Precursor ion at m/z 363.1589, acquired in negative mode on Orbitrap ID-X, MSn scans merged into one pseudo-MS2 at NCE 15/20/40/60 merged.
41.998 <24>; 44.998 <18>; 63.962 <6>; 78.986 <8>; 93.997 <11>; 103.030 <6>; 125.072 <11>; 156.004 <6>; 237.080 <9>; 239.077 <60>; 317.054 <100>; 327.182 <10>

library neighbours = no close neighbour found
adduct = [M+Cl]-
neutral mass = 328.1899
candidate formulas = C15H28ClF3N2 (+0.6 ppm), C18H24N4O2 (-1.3 ppm), C13H25ClN8 (+1.3 ppm), C11H21FN10O (+3.4 ppm), C12H30Cl2N6 (-4.3 ppm); 17 CHNOPSFCl formulas within 5 ppm
formula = C18H24N4O2
neutral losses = ClH (hydrogen chloride) to 327.182
groups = amide; nitrile; pyridine; piperidine
smiles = CCC(C)C(=O)N1CCCC(C(=O)NCc2ccnc(C#N)c2)C1
